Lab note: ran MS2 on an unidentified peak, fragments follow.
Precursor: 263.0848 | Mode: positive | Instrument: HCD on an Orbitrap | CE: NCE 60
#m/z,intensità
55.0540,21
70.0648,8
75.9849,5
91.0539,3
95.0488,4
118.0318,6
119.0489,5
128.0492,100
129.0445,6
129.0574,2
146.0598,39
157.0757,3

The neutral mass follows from [M+H]+ as 263.0848 - 1.0073 = 262.0775 Da.
Note: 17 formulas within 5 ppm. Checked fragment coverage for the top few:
C13H14N2O2S -0.3 ppm, 100%
C11H8F2N6 -1.2 ppm, 70%
C10H15FN2O3S -4.6 ppm, 26%
Under C13H14N2O2S, m/z 118.0318 reads as C4H8NOS+; under C11H8F2N6 it has no valid formula.
Scoring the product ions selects C13H14N2O2S (mass error -0.3 ppm, RDBE 8).
What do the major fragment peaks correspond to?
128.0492 C9H6N+, loss of C4H9NO2S
118.0318 C4H8NOS+, loss of C9H7NO
75.9849 CH2NOS+, loss of C12H13NO
70.0648 C4H8N+, loss of C9H7NO2S; pyrrolinium (proline/pyrrolidine immonium)
55.0540 C4H7+, loss of C9H8N2O2S
Parts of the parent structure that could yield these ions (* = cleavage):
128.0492 *c1ccc2ccccc2n1
70.0648 *N1CCCC1
55.0540 *CCCC*
Structure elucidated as O=S(=O)(c1ccc2ccccc2n1)N1CCCC1; its formula is C13H14N2O2S.
